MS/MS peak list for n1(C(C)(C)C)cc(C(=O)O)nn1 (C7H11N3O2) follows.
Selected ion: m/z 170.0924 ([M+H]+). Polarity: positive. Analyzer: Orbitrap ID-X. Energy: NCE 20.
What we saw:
43.018(33)
44.013(23)
57.070(137) <C4H9+>
68.997(179)
96.020(30) <C3H2N3O+>
114.030(999) <C3H4N3O2+>
